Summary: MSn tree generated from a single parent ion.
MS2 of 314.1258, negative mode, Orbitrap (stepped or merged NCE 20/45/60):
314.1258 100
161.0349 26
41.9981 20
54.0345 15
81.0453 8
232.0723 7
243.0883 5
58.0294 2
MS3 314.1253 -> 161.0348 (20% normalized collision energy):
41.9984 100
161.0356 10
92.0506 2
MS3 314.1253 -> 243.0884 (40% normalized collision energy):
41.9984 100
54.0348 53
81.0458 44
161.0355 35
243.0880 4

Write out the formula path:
C15H16N5O3- -(C7H11N3O)-> C8H5N2O2-
C15H16N5O3- -(C3H5NO)-> C12H11N4O2-
- Adduct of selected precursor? [M-H]-
- Provide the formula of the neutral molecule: C15H17N5O3
- SMILES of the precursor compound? Cn1nccc1C(=O)Nc1ccc(C(=O)NCCC(N)=O)cc1
- Compound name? N-{4-[(2-carbamoylethyl)carbamoyl]phenyl}-1-methyl-1H-pyrazole-5-carboxamide
